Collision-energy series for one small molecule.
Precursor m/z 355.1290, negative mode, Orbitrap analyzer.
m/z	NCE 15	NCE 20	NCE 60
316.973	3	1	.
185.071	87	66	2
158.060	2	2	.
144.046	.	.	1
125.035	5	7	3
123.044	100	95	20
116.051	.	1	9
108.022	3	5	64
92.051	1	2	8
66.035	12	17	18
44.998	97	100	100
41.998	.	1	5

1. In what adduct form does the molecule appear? [M+HCOO]-
2. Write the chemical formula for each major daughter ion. 185.071 C11H9N2O-; 123.044 C7H7O2-; 108.022 C6H4O2-; 66.035 C4H4N-
3. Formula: C18H18N2O3
4. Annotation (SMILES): COc1ccccc1OCC#CCNC(=O)Nc1ccccc1
